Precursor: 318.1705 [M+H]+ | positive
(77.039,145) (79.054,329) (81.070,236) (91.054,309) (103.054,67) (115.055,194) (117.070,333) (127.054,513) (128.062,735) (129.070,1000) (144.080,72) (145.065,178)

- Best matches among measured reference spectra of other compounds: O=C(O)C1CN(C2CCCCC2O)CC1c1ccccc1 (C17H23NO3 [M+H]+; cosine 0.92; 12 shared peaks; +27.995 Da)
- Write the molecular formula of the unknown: C18H23NO4
- Fragment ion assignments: 129.070 C10H9+, 128.062 C10H8+, 127.054 C10H7+, 117.070 C9H9+, 79.054 C6H7+
- Class-specific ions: 91.054 = benzyl/tropylium, 77.039 = phenyl
- Structure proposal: CC1CC(C(=O)N2CC(C(=O)O)C(c3ccccc3)C2)CCO1
- Instrument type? Bruker timsTOF Pro 2
- CE: 60 eV
- Collision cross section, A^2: 173.9
